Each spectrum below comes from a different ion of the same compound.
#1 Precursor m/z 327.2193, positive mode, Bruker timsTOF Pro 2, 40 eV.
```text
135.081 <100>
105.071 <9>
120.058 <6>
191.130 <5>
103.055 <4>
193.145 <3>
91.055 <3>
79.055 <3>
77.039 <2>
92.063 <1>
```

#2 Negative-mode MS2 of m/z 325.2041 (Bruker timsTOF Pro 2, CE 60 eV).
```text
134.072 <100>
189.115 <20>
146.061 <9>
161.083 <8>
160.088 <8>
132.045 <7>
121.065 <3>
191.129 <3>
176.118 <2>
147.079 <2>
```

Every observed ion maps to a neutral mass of 326.2120 from 327.2193 as [M+H]+; 326.2114 from 325.2041 as [M-H]-.
Proposed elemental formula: C19H26N4O. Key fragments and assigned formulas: from the [M+H]+ precursor, 191.130 C10H15N4+, 135.081 C9H11O+, 120.058 C6H6N3+, 105.071 C8H9+, 103.055 C8H7+. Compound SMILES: C1(c2nc(C3CCCN(Cc4ccc(C)c(OC)c4)C3)n[nH]2)CC1.
